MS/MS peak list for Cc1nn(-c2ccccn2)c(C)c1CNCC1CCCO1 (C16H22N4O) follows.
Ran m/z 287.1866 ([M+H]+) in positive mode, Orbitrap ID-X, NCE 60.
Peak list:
above 30% of base peak: 96.044; 145.076 [C9H9N2+]; 159.092 [C10H11N2+]; 168.068 [C11H8N2+]; 169.076 [C11H9N2+]; 186.103 [C11H12N3+] | 5-30%: 78.034 [C5H4N+]; 82.065 [C5H8N+]; 119.060 [C7H7N2+]; 144.068 [C9H8N2+]; 170.072 [C10H8N3+]; 171.079
